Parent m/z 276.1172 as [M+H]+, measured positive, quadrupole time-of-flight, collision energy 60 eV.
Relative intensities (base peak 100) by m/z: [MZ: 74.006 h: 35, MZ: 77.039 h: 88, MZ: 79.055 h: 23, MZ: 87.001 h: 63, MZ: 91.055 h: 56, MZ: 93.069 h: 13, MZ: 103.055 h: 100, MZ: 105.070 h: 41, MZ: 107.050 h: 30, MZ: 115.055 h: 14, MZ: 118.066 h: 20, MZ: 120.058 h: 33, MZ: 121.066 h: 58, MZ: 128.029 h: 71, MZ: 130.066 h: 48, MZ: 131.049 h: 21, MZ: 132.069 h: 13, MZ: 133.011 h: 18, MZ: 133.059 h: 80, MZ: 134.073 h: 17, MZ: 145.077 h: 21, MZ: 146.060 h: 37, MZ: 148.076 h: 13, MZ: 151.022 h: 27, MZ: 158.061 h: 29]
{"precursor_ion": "C14H18N3OS+", "diagnostic_ions": "107.050 = hydroxybenzyl, 91.055 = benzyl/tropylium, 77.039 = phenyl", "formula": "C14H17N3OS", "groups": "aniline nitrogen, benzene ring", "name": "7-ethoxy-2-(3-methyl-1,2,4-thiadiazol-5-yl)-1,2,3,4-tetrahydroisoquinoline", "smiles": "CCOc1ccc2c(c1)CN(c1nc(C)ns1)CC2"}
